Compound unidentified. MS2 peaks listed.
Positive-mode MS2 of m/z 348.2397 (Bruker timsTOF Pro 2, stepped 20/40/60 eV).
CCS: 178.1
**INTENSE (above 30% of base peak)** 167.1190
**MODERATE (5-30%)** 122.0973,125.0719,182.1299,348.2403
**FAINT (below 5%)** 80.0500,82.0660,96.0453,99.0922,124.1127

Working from [M+H]+: M = 348.2397 - 1.0073 = 347.2324 Da.
Taking C18H29N5O2 from the 12 candidates at 10 ppm (+0.9 ppm error, RDBE 7).
The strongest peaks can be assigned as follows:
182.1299 C9H16N3O+, loss of C9H14N2O
167.1190 C9H15N2O+, loss of C9H15N3O
125.0719 C6H9N2O+, loss of C12H21N3O
122.0973 C8H12N+, loss of C10H18N4O2
82.0660 C5H8N+, loss of C13H22N4O2
Best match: Cc1cc(CN2CCN(C(=O)NCC3CCN(C4CC4)C3)CC2)on1 [C18H29N5O2]
